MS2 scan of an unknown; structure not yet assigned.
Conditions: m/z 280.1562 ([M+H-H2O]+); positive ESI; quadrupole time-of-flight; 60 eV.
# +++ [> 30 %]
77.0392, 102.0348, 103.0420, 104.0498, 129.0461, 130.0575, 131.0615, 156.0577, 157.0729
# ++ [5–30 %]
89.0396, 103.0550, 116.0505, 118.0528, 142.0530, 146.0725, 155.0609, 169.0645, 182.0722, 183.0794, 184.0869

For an [M+H-H2O]+ ion, the uncharged species has mass 280.1562 + 17.0033 = 297.1595 Da.
Mass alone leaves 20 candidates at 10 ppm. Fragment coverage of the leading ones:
C16H19N5O +1.8 ppm, 83%
C13H20FN5O2 -2.1 ppm, 70%
C14H24N3O2P -3.8 ppm, 70%
C15H24ClN3O -4.4 ppm, 57%
C13H23N5OS -9.6 ppm, 64%
Formula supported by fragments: C16H19N5O, +1.8 ppm, RDBE 10.
MS2 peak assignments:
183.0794 C11H9N3+, loss of C5H9N2
156.0577 C9H6N3+, loss of C7H12N2
131.0615 C8H7N2+, loss of C8H11N3
104.0498 C7H6N+, loss of C9H12N4
103.0420 C7H5N+, loss of C9H13N4
102.0348 C7H4N+, loss of C9H14N4
77.0392 C6H5+, loss of C10H13N5
Taken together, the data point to CN1CCC(CNC(=O)c2cnccn2)C1c1cccnc1 (C16H19N5O).
